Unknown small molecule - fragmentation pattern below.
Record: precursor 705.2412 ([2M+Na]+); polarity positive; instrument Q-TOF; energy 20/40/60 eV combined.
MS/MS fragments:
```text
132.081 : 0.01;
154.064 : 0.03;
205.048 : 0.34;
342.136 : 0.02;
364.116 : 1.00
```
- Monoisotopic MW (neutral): 341.1263
- Molecular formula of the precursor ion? C38H38N2NaO10+
- What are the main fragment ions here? 364.116 C19H19NNaO5+
- Annotate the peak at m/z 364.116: C19H19NNaO5+
- Give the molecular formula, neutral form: C19H19NO5
- Detected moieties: carboxylic acid, amide, methoxy, benzene ring
- Proposed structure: COc1cccc(OCC(=O)N2CCc3ccccc3C2C(=O)O)c1
